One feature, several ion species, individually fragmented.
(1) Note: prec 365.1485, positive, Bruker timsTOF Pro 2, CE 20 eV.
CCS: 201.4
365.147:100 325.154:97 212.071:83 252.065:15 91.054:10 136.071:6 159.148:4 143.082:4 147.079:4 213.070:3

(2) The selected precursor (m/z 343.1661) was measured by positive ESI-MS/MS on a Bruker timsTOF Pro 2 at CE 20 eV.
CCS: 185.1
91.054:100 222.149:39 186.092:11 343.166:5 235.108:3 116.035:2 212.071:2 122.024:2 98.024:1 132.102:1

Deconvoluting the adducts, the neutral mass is 342.1593 from 365.1485 as [M+Na]+; 342.1588 from 343.1661 as [M+H]+.
What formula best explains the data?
C19H22N2O4
Major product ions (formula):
from the [M+H]+ precursor, 186.092 C12H12NO+, 91.054 C7H7+
Structure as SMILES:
OC(=O)CCN(C(=O)c1ccc(OCc2ccccc2)nc1)C(C)C
